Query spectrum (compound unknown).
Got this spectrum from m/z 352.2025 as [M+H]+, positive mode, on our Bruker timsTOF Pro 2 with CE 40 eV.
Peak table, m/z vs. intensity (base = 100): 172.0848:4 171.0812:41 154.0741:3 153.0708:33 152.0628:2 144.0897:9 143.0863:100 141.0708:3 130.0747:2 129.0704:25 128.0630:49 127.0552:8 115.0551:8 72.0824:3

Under [M+H]+, neutral M equals 352.2025 - 1.0073 = 351.1952 Da.
Only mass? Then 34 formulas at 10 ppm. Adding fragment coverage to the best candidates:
C21H25N3O2 +1.6 ppm, 97%
C18H26FN3O3 -1.7 ppm, 88%
C14H22FN9O +5.9 ppm, 97%
Equal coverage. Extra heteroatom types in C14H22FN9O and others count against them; C21H25N3O2 stands (+1.6 ppm, RDBE 11).
Going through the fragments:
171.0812 C12H11O+, loss of C9H15N3O
153.0708 C12H9+, loss of C9H17N3O2
143.0863 C11H11+, loss of C10H15N3O2
129.0704 C10H9+, loss of C11H17N3O2
128.0630 C10H8+, loss of C11H18N3O2
127.0552 C10H7+, loss of C11H19N3O2
115.0551 C9H7+, loss of C12H19N3O2
Rough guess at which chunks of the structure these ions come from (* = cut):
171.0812 *C(=O)C1CC12CCc1ccccc12
143.0863 *C1CC12CCc1ccccc12
129.0704 *CC1(*)CCc2ccccc21
128.0630 *CC1(*)CCc2ccccc21
Assigned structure CC(C)C(NC(=O)C1CC12CCc1ccccc12)c1nc(C2CC2)no1; molecular formula C21H25N3O2.
